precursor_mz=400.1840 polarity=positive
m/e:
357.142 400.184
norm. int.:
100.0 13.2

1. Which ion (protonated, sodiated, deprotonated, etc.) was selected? [M+H]+
2. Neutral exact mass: 399.1758
3. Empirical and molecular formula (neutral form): C22H23F2N3O2
4. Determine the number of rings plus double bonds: 12
5. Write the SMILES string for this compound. CN1CC(C(=O)N2CCCN(c3ccc(F)c(F)c3)CC2)c2ccccc2C1=O
6. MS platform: Bruker timsTOF Pro 2
7. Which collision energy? 20 eV
8. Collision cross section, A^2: 184.6
